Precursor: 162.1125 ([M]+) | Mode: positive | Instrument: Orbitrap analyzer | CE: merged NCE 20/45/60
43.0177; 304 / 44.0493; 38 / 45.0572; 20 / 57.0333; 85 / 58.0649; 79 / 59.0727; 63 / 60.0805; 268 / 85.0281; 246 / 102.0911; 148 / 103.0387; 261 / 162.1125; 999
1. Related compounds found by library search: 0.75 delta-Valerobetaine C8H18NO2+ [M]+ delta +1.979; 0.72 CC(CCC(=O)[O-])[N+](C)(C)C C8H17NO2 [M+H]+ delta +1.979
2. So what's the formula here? C7H16NO3+
3. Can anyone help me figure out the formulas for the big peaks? 103.0387 C4H7O3+, 102.0911 C5H12NO+, 85.0281 C4H5O2+, 60.0805 C3H10N+, 59.0727 C3H9N+, 58.0649 C3H8N+, 57.0333 C3H5O+, 43.0177 C2H3O+
4. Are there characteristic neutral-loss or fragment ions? 85.0281 = acylcarnitine marker; 60.0805 = protonated trimethylamine; 58.0649 = dimethyliminium
5. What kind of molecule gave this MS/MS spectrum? Organonitrogen compounds / Quaternary ammonium salts
6. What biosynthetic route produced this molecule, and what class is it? Fatty acids; Fatty esters; Fatty acyl carnitines
7. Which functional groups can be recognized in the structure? carboxylic acid, alcohol, quaternary ammonium
8. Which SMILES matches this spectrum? C[N+](C)(C)CC(O)CC(=O)O
9. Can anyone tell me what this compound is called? L-carnitine
10. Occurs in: Homo sapiens, Caenorhabditis elegans
